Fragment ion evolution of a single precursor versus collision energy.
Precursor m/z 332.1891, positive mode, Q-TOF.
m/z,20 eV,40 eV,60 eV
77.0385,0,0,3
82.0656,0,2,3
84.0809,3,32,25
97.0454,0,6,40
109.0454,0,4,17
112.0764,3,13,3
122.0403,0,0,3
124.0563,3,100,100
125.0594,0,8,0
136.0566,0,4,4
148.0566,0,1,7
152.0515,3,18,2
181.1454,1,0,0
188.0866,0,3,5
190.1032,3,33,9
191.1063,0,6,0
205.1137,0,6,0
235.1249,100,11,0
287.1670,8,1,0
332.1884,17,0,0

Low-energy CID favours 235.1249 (C13H16FN2O+), whereas high-energy CID favours 124.0563 (C7H7FN+).
Q: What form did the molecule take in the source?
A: [M+H]+
Q: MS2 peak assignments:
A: 235.1249 C13H16FN2O+; 190.1032 C12H13FN+; 152.0515 C8H7FNO+; 124.0563 C7H7FN+; 112.0764 C6H10NO+; 109.0454 C7H6F+; 97.0454 C6H6F+; 84.0809 C5H10N+
Q: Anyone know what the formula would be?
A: C17H22FN5O
Q: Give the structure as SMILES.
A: Cc1nc(C)n(CC2CCCN2C(C(N)=O)c2ccc(F)cc2)n1
